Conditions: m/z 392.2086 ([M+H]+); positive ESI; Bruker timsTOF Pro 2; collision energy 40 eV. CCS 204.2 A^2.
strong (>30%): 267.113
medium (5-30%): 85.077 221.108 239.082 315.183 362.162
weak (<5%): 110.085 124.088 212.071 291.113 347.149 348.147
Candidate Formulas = C22H25N5O2 (+1.3 ppm), C17H33F4NS2 (+5.8 ppm), C19H29N5O2S (-7.3 ppm), C10H31FN9O2PS (-7.6 ppm); 64 CHNOPSFCl formulas within 10 ppm
Formula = C22H25N5O2
Smiles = CCN1CC(=Cc2cnc(N(C)C)n2C)c2nc3ccccc3c(C(=O)O)c2C1
